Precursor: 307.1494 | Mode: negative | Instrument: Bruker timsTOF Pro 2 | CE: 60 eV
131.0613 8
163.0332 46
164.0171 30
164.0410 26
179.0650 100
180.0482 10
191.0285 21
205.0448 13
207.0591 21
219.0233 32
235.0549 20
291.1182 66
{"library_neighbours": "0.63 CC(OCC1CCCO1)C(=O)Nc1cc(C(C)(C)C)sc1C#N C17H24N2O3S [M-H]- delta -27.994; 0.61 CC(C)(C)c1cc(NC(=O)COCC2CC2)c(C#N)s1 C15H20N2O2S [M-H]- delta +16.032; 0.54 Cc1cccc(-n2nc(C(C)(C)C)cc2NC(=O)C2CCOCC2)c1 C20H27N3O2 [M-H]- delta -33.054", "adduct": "[M-H]-", "neutral_mass": "308.1558", "candidate_formulas": "C11H19F3N6O (-1.8 ppm), C16H24N2O2S (+2.7 ppm), C21H21FO (-3.1 ppm), C15H26ClFO3 (+4.0 ppm), C11H25ClN6S (+5.5 ppm); 27 CHNOPSFCl formulas within 10 ppm", "formula": "C16H24N2O2S", "precursor_ion": "C16H23N2O2S-", "smiles": "CCC(C)C(OC)C(=O)Nc1cc(C(C)(C)C)sc1C#N"}
